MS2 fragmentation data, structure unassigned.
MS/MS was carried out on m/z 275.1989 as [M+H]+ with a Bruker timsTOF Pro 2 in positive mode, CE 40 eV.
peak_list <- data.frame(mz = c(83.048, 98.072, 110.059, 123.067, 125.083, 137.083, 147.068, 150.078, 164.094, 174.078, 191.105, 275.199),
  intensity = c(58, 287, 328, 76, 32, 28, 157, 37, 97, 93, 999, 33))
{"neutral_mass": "274.1906", "precursor_ion": "C14H23N6+", "fragments": "191.105 C8H11N6+, 174.078 C8H8N5+, 98.072 C4H8N3+, 83.048 C3H5N3+", "formula": "C14H22N6", "rdbe": "7", "groups": "pyrazole; pyrimidine", "smiles": "Cc1cc(N)n(-c2cc(NC(C)C(C)(C)C)ncn2)n1"}
